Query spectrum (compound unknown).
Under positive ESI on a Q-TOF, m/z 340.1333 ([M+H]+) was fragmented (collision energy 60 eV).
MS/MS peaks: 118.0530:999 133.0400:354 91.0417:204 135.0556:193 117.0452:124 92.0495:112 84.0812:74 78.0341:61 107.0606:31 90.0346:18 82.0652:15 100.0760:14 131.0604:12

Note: [M+H]+ assumed; M = 340.1333 - 1.0073 = 339.1260 Da.
formula_candidates=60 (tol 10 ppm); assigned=C15H21N3O4S; error=+2.2 ppm; rdbe=7
Given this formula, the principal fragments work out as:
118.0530 C7H6N2+, loss of C8H16NO4S
117.0452 C7H5N2+, loss of C8H17NO4S
92.0495 C6H6N+, loss of C9H16N2O4S
84.0812 C5H10N+, loss of C10H12N2O4S
Pieces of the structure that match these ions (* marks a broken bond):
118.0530 *c1c[nH]c2ncccc12
117.0452 *c1c[nH]c2ncccc12
Hence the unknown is c12ncccc1c(S(=O)(=O)N1CC(COC)OC(C)(C)C1)c[nH]2, corresponding to C15H21N3O4S.
